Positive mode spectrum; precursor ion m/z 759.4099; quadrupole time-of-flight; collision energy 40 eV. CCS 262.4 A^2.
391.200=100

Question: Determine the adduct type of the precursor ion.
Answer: [2M+Na]+
Question: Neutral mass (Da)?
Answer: 368.2100
Question: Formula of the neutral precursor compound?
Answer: C22H28N2O3
Question: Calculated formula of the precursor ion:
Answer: C44H56N4NaO6+
Question: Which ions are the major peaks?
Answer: 391.200 C22H28N2NaO3+
